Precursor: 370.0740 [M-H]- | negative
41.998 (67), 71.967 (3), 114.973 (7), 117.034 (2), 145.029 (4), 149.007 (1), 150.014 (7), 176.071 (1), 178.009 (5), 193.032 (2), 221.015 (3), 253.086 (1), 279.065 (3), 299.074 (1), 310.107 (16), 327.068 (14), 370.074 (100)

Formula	C19H17NO5S
Fragments	327.068 C18H15O4S-; 310.107 C18H16NO4-; 150.014 C8H6OS-; 114.973 C3HNO2S-; 41.998 CNO-
Class	Organooxygen compounds / Carbonyl compounds
Smiles	COc1cccc(C(=O)COc2ccc(CC3SC(=O)NC3=O)cc2)c1
Instrument	Orbitrap ID-X
Collision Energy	stepped or merged NCE 20/30/60
